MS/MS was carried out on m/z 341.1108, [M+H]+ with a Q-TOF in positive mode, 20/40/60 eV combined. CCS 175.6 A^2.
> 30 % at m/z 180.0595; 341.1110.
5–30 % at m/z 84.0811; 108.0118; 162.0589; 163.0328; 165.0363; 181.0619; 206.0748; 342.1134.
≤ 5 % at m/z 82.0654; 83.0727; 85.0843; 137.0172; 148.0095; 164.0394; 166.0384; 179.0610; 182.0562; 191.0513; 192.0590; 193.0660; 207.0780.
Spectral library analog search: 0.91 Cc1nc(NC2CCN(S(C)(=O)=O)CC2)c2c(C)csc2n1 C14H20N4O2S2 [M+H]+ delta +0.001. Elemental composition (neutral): C14H20N4O2S2. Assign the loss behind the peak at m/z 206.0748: C4H9NO2S. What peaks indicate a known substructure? 84.0811 = tetrahydropyridinium (piperidine type). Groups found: sulfonamide; piperidine; thiophene; pyrimidine. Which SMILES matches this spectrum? CCc1cc2c(NC3CCN(S(C)(=O)=O)CC3)ncnc2s1.
